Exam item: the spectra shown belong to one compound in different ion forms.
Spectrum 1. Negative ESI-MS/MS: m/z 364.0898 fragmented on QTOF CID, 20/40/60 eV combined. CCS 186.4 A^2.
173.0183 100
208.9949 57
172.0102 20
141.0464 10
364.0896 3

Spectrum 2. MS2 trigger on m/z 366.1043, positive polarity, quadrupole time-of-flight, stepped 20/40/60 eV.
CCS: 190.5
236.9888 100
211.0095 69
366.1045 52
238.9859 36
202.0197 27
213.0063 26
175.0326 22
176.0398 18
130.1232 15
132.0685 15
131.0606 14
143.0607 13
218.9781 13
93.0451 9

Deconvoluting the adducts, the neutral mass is 365.0971 from 364.0898 as [M-H]-; 365.0970 from 366.1043 as [M+H]+.
Question: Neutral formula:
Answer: C17H20ClN3O2S
Question: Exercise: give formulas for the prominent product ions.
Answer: from the [M-H]- precursor, 208.9949 C9H6ClN2S-, 173.0183 C9H5N2S-, 172.0102 C9H4N2S-
Question: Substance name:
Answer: 1-[2-(5-chlorothiophen-2-yl)pyridin-3-yl]-3-[(1s,4s)-4-(hydroxymethyl)cyclohexyl]urea
Question: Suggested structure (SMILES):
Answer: O=C(Nc1cccnc1-c1ccc(Cl)s1)NC1CCC(CO)CC1
